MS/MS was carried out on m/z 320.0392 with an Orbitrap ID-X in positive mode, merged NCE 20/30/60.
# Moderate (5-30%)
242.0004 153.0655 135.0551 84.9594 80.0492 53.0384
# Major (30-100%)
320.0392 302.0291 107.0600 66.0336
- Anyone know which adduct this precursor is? [M+H]+
- Formula: C14H14BrN3O
- What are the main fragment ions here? 302.0291 C14H13BrN3+, 135.0551 C7H7N2O+, 107.0600 C6H7N2+
- Substructure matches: amide, benzene ring, pyrimidine, aryl bromide
- Proposed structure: C(=O)(Nc1ccc(Br)c(C)c1)c1ncnc(C)c1C
